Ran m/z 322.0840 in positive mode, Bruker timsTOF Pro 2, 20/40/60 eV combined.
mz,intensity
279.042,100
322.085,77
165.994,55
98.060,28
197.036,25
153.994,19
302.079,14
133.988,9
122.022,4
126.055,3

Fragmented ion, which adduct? [M+H]+. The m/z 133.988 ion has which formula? C4H2F2NS+. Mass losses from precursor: FH (hydrogen fluoride) to 302.079. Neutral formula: C12H14F3N3O2S. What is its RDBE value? 6. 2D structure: C(F)(F)(F)c1csc(CN(C)C(=O)C2CC(=O)N(C)C2)n1.
